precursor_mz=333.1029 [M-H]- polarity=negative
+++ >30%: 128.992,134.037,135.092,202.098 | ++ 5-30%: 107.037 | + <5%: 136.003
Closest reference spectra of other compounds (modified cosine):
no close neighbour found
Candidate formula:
C15H18N4O3S
Assigned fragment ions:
135.092 C8H11N2-; 134.037 C6H4N3O-
What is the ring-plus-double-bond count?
9
Which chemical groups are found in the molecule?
carboxylic acid, amide, pyrazole, thiazole
Best-matching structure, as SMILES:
O=C(O)c1csc(CCNC(=O)c2ccn(C3CCCC3)n2)n1
Name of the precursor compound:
2-{2-[(1-cyclopentyl-1H-pyrazol-3-yl)formamido]ethyl}-1,3-thiazole-4-carboxylic acid
MS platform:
Bruker timsTOF Pro 2
CE:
60 eV
Collision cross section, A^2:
202.1
